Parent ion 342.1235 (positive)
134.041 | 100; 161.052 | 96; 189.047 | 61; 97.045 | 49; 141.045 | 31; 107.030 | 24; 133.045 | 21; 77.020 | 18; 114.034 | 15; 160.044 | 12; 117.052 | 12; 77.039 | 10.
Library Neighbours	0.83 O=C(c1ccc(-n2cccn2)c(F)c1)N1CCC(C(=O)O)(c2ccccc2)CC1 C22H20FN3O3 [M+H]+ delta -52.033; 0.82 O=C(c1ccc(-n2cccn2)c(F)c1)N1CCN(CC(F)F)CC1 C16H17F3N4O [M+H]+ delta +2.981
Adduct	[M+H]+
Candidate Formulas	C15H20ClF4NO (-2.1 ppm), C16H15F4N3O (+3.2 ppm), C12H22Cl2FN5O (-6.8 ppm), C17H11N9 (+7.3 ppm); 63 CHNOPSFCl formulas within 10 ppm
Formula	C16H15F4N3O
Fragments	189.047 C10H6FN2O+, 134.041 C8H5FN+, 97.045 C6H6F+
Smiles	O=C(c1ccc(-n2cccn2)c(F)c1)N1CCCC(C(F)(F)F)C1
Instrument	Bruker timsTOF Pro 2
Collision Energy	60 eV
